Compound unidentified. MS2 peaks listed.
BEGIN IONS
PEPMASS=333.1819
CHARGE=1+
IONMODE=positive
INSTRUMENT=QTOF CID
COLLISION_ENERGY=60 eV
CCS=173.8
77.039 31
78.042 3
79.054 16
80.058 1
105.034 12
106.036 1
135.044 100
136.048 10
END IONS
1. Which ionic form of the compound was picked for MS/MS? [M+H]+
2. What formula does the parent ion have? C18H25N2O4+
3. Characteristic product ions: 77.039 = phenyl
4. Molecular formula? C18H24N2O4
5. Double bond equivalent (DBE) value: 8
6. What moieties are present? amide; methoxy; tertiary amine; benzene ring; pyrrolidine
7. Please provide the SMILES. COC1CC(C(=O)N2CCCC2)N(Cc2cccc3c2OCO3)C1
8. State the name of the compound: (2S,4S)-1-[(1,3-dioxaindan-4-yl)methyl]-4-methoxy-2-(pyrrolidine-1-carbonyl)pyrrolidine
